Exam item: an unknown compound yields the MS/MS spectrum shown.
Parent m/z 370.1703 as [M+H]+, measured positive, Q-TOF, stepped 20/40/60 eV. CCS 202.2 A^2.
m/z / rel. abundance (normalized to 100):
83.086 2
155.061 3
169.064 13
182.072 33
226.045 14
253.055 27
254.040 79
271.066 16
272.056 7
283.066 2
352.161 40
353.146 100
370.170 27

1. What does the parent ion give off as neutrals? H3N (ammonia) to 353.146, H2O (water) to 352.161
2. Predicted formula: C19H23N5OS
3. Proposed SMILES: CC(C)CC(CN)NC(=O)c1csc(-c2cnn(-c3ccccc3)c2)n1
